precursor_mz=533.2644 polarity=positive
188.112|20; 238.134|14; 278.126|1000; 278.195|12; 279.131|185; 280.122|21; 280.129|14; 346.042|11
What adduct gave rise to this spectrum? [2M+Na]+
Candidate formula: C15H17N3O
Major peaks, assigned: 278.126 C15H17N3NaO+
Predicted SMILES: c1(C)c(C2CC2)n[nH]c1NC(=O)c1ccc(C)cc1
MS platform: Bruker timsTOF Pro 2
Energy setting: stepped 20/40/60 eV
CCS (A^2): 246.3
